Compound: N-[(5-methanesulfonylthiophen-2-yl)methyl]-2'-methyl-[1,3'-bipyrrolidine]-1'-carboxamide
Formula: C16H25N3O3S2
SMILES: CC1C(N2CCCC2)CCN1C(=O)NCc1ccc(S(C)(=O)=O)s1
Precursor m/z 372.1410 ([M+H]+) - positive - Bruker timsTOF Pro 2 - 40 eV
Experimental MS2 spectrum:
| Mass | Abund | assignment |
| ----- | ----- | ----- |
| 181.134 | 100 | C10H17N2O+ |
| 84.081 | 83 | C5H10N+ |
| 153.102 | 28 | C8H13N2O+ |
| 138.128 | 26 | C9H16N+ |
| 113.006 | 15 |  |
| 155.154 | 11 | C9H19N2+ |
| 127.124 | 11 | C7H15N2+ |
| 174.989 | 9 | C6H7O2S2+ |
